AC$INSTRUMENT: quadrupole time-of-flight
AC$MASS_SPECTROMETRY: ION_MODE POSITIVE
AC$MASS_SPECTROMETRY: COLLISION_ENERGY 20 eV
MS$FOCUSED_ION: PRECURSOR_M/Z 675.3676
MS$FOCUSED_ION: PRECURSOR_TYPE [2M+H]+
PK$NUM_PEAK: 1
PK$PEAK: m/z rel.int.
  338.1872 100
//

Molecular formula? C20H23N3O2. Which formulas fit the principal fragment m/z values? 338.1872 C20H24N3O2+.
